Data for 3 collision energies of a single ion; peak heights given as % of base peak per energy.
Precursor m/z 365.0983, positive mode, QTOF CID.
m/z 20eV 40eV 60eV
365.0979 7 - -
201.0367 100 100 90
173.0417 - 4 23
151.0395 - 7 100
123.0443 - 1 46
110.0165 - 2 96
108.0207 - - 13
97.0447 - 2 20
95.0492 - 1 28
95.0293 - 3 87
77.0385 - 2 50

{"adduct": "[M+H]+", "fragments": "151.0395 C8H7O3+, 123.0443 C7H7O2+, 95.0492 C6H7O+, 77.0385 C6H5+", "formula": "C14H18F2N2O5S", "smiles": "S(C)(=O)(=O)N1CCN(C(=O)c2ccc(OC)c(OC(F)F)c2)CC1"}
